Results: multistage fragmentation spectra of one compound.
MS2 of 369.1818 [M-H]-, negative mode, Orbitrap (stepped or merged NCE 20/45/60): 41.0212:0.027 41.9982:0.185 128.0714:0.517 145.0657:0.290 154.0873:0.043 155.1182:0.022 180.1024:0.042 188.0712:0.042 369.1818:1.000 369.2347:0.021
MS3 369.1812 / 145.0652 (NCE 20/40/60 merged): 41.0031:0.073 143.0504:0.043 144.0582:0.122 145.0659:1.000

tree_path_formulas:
C21H25N2O4-, minus C11H16N2O3 gives C10H9O-
Neutral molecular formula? C21H26N2O4. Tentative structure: O=C(NC1CC(N(CC(=O)O)CC2CC2)C1)c1coc2cc(C)c(C)cc12.
